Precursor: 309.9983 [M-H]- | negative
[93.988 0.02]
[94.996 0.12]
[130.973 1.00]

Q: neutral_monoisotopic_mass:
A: 311.0053
Q: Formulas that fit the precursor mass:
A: C10H14ClNO4S2 (+1.0 ppm), C7H6F5NO7 (-2.8 ppm), C11H10ClN5S2 (-3.3 ppm), C9H6F4N3O3P (-8.7 ppm), C8H13ClF3NO2S2 (+8.8 ppm); 72 CHNOPSFCl formulas within 10 ppm
Q: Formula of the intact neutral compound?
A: C10H14ClNO4S2
Q: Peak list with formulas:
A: 130.973 C5H4ClS-; 94.996 C5H3S-
Q: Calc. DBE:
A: 4
Q: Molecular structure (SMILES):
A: N(CCC)(CC(=O)O)S(=O)(=O)c1cc(C)c(Cl)s1
Q: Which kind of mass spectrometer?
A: Bruker timsTOF Pro 2
Q: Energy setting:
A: 60 eV
Q: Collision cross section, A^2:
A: 165.9
